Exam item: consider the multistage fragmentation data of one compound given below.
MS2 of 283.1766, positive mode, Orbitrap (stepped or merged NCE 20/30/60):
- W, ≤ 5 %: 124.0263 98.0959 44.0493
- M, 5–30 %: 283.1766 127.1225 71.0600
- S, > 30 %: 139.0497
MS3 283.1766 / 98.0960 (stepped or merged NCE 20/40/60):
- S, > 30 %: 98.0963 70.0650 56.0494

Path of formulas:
C13H23N4O3+, minus C7H11N3O3 gives C6H12N+
- Precursor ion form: [M+H]+
- Determine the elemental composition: C13H22N4O3
- Proposed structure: COc1nn(C)cc1C(=O)N1CCN(CC(C)O)CC1
